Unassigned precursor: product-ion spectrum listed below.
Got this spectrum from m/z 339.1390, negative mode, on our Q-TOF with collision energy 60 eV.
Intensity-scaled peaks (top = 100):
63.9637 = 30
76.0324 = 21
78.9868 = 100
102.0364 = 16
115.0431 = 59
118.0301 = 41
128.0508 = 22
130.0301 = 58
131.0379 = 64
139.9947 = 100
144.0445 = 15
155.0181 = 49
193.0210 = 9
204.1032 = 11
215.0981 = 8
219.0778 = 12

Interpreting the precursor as [M-H]- gives M = 339.1390 + 1.0073, i.e. 340.1463 Da.
58 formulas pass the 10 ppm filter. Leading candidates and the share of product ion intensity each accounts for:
C15H22FN4O2P -0.5 ppm, 92%
C16H24N2O4S +1.8 ppm, 100%
C10H25N6O3PS +4.8 ppm, 78%
C9H21FN8O3S +6.3 ppm, 80%
Since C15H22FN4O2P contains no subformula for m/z 63.9637, and C16H24N2O4S yields O2S-, the latter is preferred.
Top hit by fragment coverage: C16H24N2O4S [+1.8 ppm, RDBE 6]
Main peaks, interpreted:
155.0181 C7H7O2S-, loss of C9H16N2O2
139.9947 C6H4O2S-, loss of C10H19N2O2
118.0301 C7H4NO-, loss of C9H19NO3S
78.9868 CH3O2S-, loss of C15H20N2O2
63.9637 O2S-, loss of C16H23N2O2
Which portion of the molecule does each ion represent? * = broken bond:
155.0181 *c1ccc(S(C)(=O)=O)cc1
139.9947 *c1ccc(S(*)(=O)=O)cc1
118.0301 *NC(=O)c1ccc(*)cc1
78.9868 *S(C)(=O)=O
The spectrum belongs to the C16H24N2O4S compound CC(C)CC(NC(=O)c1ccc(S(C)(=O)=O)cc1)C(=O)N(C)C.
